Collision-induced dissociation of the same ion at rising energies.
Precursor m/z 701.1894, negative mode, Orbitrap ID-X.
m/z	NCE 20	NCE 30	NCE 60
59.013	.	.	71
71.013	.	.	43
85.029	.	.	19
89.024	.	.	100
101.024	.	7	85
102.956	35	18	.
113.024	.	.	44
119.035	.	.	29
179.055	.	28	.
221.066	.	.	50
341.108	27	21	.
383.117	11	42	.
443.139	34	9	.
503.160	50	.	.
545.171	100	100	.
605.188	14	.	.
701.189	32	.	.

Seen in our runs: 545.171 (C20H33O17-) tops the low-energy scan, 89.024 (C3H5O3-) tops the high-energy scan.
So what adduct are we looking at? [M+Cl]-
Interpreted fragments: 545.171 C20H33O17-; 503.160 C18H31O16-; 443.139 C16H27O14-; 383.117 C14H23O12-; 341.108 C12H21O11-; 221.066 C8H13O7-; 179.055 C6H11O6-; 119.035 C4H7O4-
Give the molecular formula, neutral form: C24H42O21
Structure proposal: OCC1OC(OCC2OC(OCC3OC(OCC4OC(O)C(O)C(O)C4O)C(O)C(O)C3O)C(O)C(O)C2O)C(O)C(O)C1O
Identified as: Isomaltotetraose
